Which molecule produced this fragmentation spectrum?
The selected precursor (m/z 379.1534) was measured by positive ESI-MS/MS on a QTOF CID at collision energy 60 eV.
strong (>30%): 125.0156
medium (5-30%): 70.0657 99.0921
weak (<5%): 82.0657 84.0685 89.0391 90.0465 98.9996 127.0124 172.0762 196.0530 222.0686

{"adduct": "[M+H]+", "formula": "C18H23ClN4O3", "smiles": "COC(C)c1noc(CN2CCN(C(=O)Cc3ccccc3Cl)CC2)n1"}
